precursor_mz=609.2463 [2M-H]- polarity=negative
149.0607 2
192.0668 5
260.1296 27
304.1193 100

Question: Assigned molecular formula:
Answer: C16H19NO5
Question: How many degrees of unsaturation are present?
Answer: 8
Question: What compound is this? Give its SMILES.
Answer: O1CCCOc2ccc(C(=O)N3CCC(C)(C(=O)O)C3)cc21
Question: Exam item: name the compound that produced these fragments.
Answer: 1-(3,4-dihydro-2H-1,5-benzodioxepine-7-carbonyl)-3-methylpyrrolidine-3-carboxylic acid
Question: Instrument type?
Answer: Bruker timsTOF Pro 2
Question: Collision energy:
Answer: 20/40/60 eV combined
Question: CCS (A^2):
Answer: 230.1
